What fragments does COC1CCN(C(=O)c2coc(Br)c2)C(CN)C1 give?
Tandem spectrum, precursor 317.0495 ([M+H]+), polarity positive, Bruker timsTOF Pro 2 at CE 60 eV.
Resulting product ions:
80.0497 | 0.022
96.0809 | 0.033
116.9338 | 0.415
144.9289 | 0.293
172.9239 | 1.000
Collision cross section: 166.5
